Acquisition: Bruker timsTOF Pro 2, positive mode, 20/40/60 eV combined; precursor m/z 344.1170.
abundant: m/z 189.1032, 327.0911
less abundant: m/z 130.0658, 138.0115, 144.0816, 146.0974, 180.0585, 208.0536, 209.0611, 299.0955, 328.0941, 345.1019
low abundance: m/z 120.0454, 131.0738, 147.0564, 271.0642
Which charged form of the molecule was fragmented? [M+H]+
Formula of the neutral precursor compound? C18H18ClN3O2
Structure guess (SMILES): NC(=O)c1cccc(NC2CCCN(c3ccccc3Cl)C2=O)c1
